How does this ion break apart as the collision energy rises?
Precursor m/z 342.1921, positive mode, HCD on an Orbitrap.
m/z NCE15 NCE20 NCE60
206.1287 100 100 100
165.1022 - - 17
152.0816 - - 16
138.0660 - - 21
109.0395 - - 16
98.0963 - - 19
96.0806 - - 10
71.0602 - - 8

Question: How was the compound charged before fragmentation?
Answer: [M+H]+
Question: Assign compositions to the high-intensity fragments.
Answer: 206.1287 C11H16N3O+; 165.1022 C9H13N2O+; 152.0816 C7H10N3O+; 138.0660 C6H8N3O+; 109.0395 C5H5N2O+; 98.0963 C6H12N+
Question: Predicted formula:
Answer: C18H23N5O2
Question: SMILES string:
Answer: Cn1cnc(N2CCC(COc3cc(C4CC4)ncn3)CC2)cc1=O
